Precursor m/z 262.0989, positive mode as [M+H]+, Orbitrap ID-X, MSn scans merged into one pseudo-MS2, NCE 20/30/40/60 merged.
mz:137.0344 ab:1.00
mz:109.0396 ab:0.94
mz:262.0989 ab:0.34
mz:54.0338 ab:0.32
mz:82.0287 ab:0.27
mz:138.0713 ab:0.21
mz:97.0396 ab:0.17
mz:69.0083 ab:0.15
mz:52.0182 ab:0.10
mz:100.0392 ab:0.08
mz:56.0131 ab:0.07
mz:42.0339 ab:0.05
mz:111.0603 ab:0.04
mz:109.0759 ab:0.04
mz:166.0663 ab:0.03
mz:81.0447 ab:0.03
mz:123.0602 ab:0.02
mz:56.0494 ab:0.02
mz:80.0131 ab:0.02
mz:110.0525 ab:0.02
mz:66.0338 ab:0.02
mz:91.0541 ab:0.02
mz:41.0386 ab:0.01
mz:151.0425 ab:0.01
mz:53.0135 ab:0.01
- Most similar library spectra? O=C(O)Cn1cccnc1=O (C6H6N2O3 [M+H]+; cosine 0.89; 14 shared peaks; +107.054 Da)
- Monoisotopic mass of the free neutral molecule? 261.0914
- What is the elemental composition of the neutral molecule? C13H12FN3O2
- Parent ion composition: C13H13FN3O2+
- Resolved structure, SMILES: C(C(=O)Nc1ccc(F)c(C)c1)n1cccnc1=O
